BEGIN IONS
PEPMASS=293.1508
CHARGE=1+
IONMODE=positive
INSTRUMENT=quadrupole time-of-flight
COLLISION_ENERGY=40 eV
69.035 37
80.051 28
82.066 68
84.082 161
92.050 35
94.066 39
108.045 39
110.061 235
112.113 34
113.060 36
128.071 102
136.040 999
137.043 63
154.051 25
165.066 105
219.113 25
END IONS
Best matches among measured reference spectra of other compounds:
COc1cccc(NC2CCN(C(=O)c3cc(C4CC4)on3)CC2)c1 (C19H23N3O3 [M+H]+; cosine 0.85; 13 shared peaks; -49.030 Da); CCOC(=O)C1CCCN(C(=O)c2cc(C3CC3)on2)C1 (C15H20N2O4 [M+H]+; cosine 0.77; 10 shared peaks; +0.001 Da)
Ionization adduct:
[M+H]+
Which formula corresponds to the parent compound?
C15H20N2O4
Which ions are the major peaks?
165.066 C8H9N2O2+; 136.040 C7H6NO2+; 128.071 C6H10NO2+; 110.061 C6H8NO+; 108.045 C6H6NO+; 94.066 C6H8N+; 84.082 C5H10N+; 82.066 C5H8N+
Elucidated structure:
CCOC(=O)C1CCN(C(=O)c2cc(C3CC3)on2)CC1
Which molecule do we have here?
ethyl 1-(5-cyclopropyl-1,2-oxazole-3-carbonyl)piperidine-4-carboxylate
